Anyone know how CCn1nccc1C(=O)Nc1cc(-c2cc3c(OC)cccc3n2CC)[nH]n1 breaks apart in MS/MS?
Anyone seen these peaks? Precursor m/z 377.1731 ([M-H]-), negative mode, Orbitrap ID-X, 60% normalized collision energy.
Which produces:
strong (>30%): 238.0478 266.0790 [C14H10N4O2-]
medium (5-30%): 67.0294 [C3H3N2-] 237.0400 251.0556 [C13H7N4O2-]
weak (<5%): 182.0471 253.0712 [C13H9N4O2-] 281.1024 [C15H13N4O2-]
